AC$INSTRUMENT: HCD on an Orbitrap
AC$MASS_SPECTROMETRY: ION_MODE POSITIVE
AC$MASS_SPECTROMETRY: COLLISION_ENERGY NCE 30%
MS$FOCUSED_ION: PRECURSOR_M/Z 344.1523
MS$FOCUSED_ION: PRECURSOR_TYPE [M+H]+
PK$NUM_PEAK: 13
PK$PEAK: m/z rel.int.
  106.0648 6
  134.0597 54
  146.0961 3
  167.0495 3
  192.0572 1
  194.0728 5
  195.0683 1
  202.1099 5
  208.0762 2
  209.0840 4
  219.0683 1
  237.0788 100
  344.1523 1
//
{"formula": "C19H22ClN3O", "smiles": "Cc1ccc(N2CCN(C(=O)N(C)c3ccccc3)CC2)cc1Cl"}
